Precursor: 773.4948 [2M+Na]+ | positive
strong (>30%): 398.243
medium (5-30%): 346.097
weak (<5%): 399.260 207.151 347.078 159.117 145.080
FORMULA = C21H33N3O3
PRECURSOR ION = C42H66N6NaO6+
SMILES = Cc1cc(CCNC(=O)N2CCN(C3CCOCC3)CC2C)cc(C)c1O
INSTRUMENT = Bruker timsTOF Pro 2
COLLISION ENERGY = 60 eV
CCS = 276.9
